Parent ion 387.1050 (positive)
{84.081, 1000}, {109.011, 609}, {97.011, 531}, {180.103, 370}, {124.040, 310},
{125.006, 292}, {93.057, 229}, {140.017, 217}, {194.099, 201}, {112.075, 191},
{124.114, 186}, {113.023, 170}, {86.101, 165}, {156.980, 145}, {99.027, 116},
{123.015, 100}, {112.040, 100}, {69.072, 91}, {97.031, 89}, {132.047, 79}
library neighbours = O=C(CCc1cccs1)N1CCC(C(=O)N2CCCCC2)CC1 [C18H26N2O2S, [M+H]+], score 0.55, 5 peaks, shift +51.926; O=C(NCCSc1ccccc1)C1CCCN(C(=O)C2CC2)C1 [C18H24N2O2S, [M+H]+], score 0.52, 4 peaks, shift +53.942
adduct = [M+H]+
neutral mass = 386.0970
formula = C16H22N2O5S2
precursor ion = C16H23N2O5S2+
fragments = 109.011 C6H5S+; 97.011 C5H5S+; 84.081 C5H10N+
smiles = O=C(O)C1CC1C(=O)NCCc1ccc(S(=O)(=O)N2CCCCC2)s1
name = rac-(1R,2R)-2-({2-[5-(piperidine-1-sulfonyl)thiophen-2-yl]ethyl}carbamoyl)cyclopropane-1-carboxylic acid
instrument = Bruker timsTOF Pro 2
collision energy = 60 eV
ccs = 176.4
